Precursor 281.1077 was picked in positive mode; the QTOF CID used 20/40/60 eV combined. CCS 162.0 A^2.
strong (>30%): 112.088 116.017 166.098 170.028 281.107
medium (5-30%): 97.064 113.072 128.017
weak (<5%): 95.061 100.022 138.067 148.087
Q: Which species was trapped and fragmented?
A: [M+H]+
Q: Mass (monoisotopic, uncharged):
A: 280.0994
Q: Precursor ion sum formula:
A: C12H17N4O2S+
Q: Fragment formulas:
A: 170.028 C7H8NO2S+, 166.098 C8H12N3O+, 128.017 C5H6NOS+, 116.017 C4H6NOS+, 112.088 C5H10N3+, 100.022 C4H6NS+, 95.061 C5H7N2+
Q: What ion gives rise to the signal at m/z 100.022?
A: C4H6NS+
Q: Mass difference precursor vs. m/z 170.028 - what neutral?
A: C5H9N3
Q: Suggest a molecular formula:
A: C12H16N4O2S
Q: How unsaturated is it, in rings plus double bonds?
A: 7
Q: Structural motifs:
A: amide, pyrazole, thiazole
Q: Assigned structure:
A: C(Cn1c(C)csc1=O)C(=O)Nc1cc(C)nn1C
